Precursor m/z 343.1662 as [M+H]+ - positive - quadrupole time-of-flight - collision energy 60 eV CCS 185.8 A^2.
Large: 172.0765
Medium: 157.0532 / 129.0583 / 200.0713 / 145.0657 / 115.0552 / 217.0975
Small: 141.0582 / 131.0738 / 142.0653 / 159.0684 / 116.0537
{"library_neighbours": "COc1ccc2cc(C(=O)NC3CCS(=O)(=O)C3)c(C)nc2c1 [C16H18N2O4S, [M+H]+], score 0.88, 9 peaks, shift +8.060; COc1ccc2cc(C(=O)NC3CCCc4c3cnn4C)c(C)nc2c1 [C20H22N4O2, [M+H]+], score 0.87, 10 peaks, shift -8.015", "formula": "C19H22N2O4", "fragments": "217.0975 C12H13N2O2+; 200.0713 C12H10NO2+; 172.0765 C11H10NO+; 157.0532 C10H7NO+; 142.0653 C10H8N+; 141.0582 C10H7N+; 131.0738 C9H9N+; 129.0583 C9H7N+", "smiles": "COc1ccc2nc(C)c(C(=O)NC3(C(=O)O)CCCCC3)cc2c1"}
